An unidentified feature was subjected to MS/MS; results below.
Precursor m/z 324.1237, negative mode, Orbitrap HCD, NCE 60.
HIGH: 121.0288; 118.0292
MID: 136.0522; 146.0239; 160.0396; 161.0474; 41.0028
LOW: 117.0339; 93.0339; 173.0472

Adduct [M-H]- -> M = 324.1237 + 1.0073 = 325.1310 Da
The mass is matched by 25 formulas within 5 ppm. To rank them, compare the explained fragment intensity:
C14H20ClN5O2 +1.3 ppm, 100%
C19H19NO4 -1.3 ppm, 100%
C13H20N5O3P +1.8 ppm, 100%
C12H16FN7O3 +3.4 ppm, 100%
C12H19N7O2S -3.4 ppm, 100%
Fragment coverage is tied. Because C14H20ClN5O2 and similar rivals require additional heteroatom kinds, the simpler C19H19NO4 is chosen (-1.3 ppm; RDBE 11).
Formulas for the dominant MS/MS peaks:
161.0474 C9H7NO2-, loss of C10H11O2
160.0396 C9H6NO2-, loss of C10H12O2
136.0522 C8H8O2-, loss of C11H10NO2
121.0288 C7H5O2-, loss of C12H13NO2
117.0339 C8H5O-, loss of C11H13NO3
93.0339 C6H5O-, loss of C13H13NO3
For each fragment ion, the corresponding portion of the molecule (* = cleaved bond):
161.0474 *Nc1cc(=O)oc2ccccc12
160.0396 *Nc1cc(=O)oc2ccccc12
136.0522 *c1ccc(OC)c(OC)c1
Identified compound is 4-{[2-(3,4-dimethoxyphenyl)ethyl]amino}-2H-chromen-2-one; C19H19NO4; COc1ccc(CCNc2cc(=O)oc3ccccc23)cc1OC
